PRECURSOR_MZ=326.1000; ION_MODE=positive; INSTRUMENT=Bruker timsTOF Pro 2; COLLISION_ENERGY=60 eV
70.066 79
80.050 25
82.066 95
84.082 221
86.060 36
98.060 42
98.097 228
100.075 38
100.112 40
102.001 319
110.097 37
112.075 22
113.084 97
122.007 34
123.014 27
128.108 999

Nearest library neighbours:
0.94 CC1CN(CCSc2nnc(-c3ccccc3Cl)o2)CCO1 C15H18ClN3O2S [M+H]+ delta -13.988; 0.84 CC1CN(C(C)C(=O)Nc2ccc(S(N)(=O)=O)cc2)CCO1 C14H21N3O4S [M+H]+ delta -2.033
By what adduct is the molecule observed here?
[M+H]+
Theoretical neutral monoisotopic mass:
325.0919
Candidate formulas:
C16H14F3NO3 (+0.4 ppm), C11H17F6NOS (-2.4 ppm), C14H19N3O2S2 (+2.6 ppm), C11H18ClF2N5S (-3.8 ppm), C14H16FN3O3S (+9.5 ppm); 62 CHNOPSFCl formulas within 10 ppm
What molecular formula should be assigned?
C14H19N3O2S2
Q: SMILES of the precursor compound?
Cc1ccsc1-c1nnc(SCCN2CCOC(C)C2)o1
